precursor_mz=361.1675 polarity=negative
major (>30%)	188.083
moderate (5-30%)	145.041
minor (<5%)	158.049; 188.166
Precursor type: [M-H]-
Possible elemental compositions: C13H24ClFN8O (+0.6 ppm), C21H22N4O2 (+1.4 ppm), C12H29Cl2FN6O (-4.5 ppm), C16H22F4N4O (+5.0 ppm), C17H18N10 (+8.8 ppm); 69 CHNOPSFCl formulas within 10 ppm
What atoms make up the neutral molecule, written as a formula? C21H22N4O2
SMILES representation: CN(Cc1nc2ccccc2c(=O)[nH]1)C(=O)NCC1(c2ccccc2)CC1
Instrument: Bruker timsTOF Pro 2
Which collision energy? 40 eV
CCS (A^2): 188.7
